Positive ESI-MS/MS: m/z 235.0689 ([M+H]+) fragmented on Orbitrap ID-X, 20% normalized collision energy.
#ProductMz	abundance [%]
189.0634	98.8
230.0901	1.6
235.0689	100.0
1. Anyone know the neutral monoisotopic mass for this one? 234.0616
2. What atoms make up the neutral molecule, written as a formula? C9H9F3N2O2
3. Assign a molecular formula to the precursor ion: C9H10F3N2O2+
4. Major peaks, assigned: 189.0634 C8H8F3N2+
5. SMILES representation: O=C(O)Cn1nc(C(F)(F)F)c2c1CCC2
